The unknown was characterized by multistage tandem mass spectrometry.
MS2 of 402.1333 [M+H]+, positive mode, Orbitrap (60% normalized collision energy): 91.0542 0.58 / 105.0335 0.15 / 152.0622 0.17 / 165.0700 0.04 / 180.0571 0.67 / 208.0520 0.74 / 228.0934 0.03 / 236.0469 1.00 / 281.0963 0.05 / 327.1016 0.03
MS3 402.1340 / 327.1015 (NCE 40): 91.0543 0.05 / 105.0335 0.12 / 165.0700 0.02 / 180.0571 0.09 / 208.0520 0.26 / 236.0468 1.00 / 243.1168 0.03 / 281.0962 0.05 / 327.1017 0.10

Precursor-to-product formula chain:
C24H20NO5+, minus C2H5NO2 gives C22H15O3+
Formula	C24H19NO5
Smiles	c1(-c2oc3ccc(OCc4ccccc4)cc3c2C(=O)NCC(=O)O)ccccc1
